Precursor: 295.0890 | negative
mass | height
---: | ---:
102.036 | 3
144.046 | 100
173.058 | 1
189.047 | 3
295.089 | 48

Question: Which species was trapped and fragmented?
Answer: [M-H]-
Question: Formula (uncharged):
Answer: C17H13FN2O2
Question: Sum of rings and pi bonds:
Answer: 12
Question: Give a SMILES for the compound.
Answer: O=C(NCc1ncc(-c2ccccc2)o1)c1cccc(F)c1
Question: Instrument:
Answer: Bruker timsTOF Pro 2
Question: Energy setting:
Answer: 20 eV
Question: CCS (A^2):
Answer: 173.8
